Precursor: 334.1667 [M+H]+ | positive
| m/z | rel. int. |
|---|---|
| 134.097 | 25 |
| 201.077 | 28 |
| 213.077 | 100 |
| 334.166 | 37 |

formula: C19H19N5O
fragments: 213.077 C11H9N4O+; 201.077 C10H9N4O+; 134.097 C9H12N+
smiles: c1ccc2c(c1)c(=O)n(C)c1nnc(CNc3cccc(C)c3C)n21
name: 1-{[(2,3-dimethylphenyl)amino]methyl}-4-methyl-4H,5H-[1,2,4]triazolo[4,3-a]quinazolin-5-one
instrument: Bruker timsTOF Pro 2
collision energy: 20 eV
ccs: 182.9
